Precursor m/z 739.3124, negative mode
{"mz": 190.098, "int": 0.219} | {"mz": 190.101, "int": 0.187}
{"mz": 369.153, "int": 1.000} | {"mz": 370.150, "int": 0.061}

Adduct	[2M-H]-
Neutral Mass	370.1605
Formula	C20H20F2N4O
Instrument	Bruker timsTOF Pro 2
Collision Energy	60 eV
Ccs	257.7
